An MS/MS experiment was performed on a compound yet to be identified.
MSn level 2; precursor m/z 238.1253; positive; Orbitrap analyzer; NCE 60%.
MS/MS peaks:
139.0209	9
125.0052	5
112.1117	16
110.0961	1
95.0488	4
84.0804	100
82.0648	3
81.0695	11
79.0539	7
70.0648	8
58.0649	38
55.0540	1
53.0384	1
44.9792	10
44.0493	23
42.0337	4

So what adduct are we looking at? [M+H]+. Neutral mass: 237.1187. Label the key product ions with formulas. 84.0804 C5H10N+; 58.0649 C3H8N+; 44.0493 C2H6N+. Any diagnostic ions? 70.0648 = pyrrolinium (proline/pyrrolidine immonium). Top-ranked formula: C13H19NOS. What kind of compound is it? Organosulfur compounds > Thioethers > Aryl thioethers. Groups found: phenol; tertiary amine; thioether; benzene ring; pyrrolidine. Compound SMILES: CN1CCCC1CCSc1ccc(O)cc1.
